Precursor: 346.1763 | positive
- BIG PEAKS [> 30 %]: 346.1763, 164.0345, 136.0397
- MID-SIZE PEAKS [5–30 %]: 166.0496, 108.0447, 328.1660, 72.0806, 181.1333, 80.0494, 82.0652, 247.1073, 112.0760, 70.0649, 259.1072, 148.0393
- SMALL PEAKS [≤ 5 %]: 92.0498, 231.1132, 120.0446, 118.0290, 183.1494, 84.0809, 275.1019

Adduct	[M+H]+
Formula	C18H23N3O4
Fragments	328.1660 C18H22N3O3+; 166.0496 C8H8NO3+; 164.0345 C8H6NO3+; 136.0397 C7H6NO2+; 108.0447 C6H6NO+
Smiles	Cc1ncc(C(=O)O)cc1C(=O)N1CCC(C(=O)N2CCCC2)CC1
Name	6-methyl-5-[4-(pyrrolidine-1-carbonyl)piperidine-1-carbonyl]pyridine-3-carboxylic acid
Instrument	Bruker timsTOF Pro 2
Collision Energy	20/40/60 eV combined
Ccs	185.2
